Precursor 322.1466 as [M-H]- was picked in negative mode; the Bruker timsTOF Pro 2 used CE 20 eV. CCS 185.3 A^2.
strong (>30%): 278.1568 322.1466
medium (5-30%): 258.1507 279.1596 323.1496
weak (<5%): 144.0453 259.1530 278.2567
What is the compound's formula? C17H22FNO4. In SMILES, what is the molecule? c1cc(C(=O)N2CCCC2(CCC)COC)c(F)cc1C(=O)O.
